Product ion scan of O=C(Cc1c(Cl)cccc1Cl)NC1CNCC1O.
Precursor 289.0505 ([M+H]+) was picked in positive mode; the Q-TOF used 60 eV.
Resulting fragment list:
Mz = [89.0391, 99.0001, 123.0000, 124.0074, 132.9610, 158.9768]
y = [8, 6, 22, 11, 4, 100]
assignment = ["C7H5+", "", "C7H4Cl+", "C7H5Cl+", "", "C7H5Cl2+"]
